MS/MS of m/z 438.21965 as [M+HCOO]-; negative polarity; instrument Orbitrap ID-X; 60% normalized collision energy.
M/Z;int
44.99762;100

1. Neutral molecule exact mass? 393.2216
2. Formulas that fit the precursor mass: C24H28FN3O (-0.5 ppm), C14H26F3N9O (+0.5 ppm), C26H32ClN (-2.2 ppm), C20H37Cl2NO2 (+3.3 ppm), C16H35N5O2S2 (-4.5 ppm); 23 CHNOPSFCl formulas within 5 ppm
3. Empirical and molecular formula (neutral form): C24H28FN3O
4. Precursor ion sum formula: C25H29FN3O3-
5. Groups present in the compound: amide, tertiary amine, benzene ring, indole, piperidine, aryl fluoride
6. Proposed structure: CC(NC(=O)C1CCN(Cc2cn(C)c3ccccc23)CC1)c1ccc(F)cc1
